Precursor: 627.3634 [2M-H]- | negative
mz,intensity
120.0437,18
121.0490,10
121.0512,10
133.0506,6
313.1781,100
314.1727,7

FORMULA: C16H22N6O
PRECURSOR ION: C32H43N12O2-
SMILES: CCn1cc(C2OCCCC2CNc2[nH]nc(C)c2C#N)cn1
INSTRUMENT: Bruker timsTOF Pro 2
COLLISION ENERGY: stepped 20/40/60 eV
CCS: 245.8
